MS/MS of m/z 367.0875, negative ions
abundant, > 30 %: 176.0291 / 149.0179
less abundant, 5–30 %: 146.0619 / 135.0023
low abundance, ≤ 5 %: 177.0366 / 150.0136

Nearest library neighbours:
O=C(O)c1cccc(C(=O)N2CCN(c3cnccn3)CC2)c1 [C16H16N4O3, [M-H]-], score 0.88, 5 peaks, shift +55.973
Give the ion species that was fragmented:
[M-H]-
Monoisotopic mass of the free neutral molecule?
368.0943
Formula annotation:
C18H16N4O3S
Major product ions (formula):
176.0291 C8H6N3S-, 149.0179 C7H5N2S-, 146.0619 C9H8NO-, 135.0023 C6H3N2S-
RDBE:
13
Identify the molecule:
3-(4-{thieno[2,3-d]pyrimidin-4-yl}piperazine-1-carbonyl)benzoic acid
Propose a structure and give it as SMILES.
c1cc2c(N3CCN(C(=O)c4cccc(C(=O)O)c4)CC3)ncnc2s1
Which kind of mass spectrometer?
Bruker timsTOF Pro 2
Which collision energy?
40 eV
CCS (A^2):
191.9
